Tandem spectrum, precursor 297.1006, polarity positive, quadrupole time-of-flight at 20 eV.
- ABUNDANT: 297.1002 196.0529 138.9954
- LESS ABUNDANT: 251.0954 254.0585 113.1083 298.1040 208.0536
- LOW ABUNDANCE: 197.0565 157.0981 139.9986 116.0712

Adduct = [M+H]+
Formula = C14H17ClN2O3
Precursor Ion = C14H18ClN2O3+
Neutral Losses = CH2O2 (formic acid (or H2O + CO)) to 251.0954
Rdbe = 7
Smiles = O=C(O)CN1CCCN(C(=O)c2ccc(Cl)cc2)CC1
